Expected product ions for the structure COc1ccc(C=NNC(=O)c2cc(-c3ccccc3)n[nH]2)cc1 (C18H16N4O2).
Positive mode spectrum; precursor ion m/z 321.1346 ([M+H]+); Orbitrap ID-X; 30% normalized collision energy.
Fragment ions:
mass = 321.1340; 189.0655; 188.0815; 171.0550; 170.0709; 151.0861; 134.0596
Abund = 6; 100; 3; 7; 2; 27; 20
ion = C18H17N4O2+; -; C10H10N3O+; C10H7N2O+; C10H8N3+; C8H11N2O+; C8H8NO+
